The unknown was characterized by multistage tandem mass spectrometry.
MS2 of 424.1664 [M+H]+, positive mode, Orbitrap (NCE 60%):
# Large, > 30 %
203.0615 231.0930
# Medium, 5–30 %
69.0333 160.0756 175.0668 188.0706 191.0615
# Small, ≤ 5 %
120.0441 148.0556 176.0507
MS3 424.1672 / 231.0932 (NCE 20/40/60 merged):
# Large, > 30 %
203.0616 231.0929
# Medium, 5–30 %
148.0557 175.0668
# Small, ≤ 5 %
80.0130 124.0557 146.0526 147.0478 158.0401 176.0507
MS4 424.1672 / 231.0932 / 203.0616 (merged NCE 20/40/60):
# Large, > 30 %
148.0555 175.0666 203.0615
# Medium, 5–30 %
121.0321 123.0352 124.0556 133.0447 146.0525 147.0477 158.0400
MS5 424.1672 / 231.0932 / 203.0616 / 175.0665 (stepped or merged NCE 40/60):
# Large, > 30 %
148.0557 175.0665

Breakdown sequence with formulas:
C23H23FN3O4+, minus C10H11NO3 gives C13H12FN2O+, minus C2H4 gives C11H8FN2O+, minus CO gives C10H8FN2+
Empirical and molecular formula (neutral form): C23H22FN3O4. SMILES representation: CCOC(=O)c1ccccc1NC(=O)CCCn1nc(-c2ccc(F)cc2)ccc1=O.
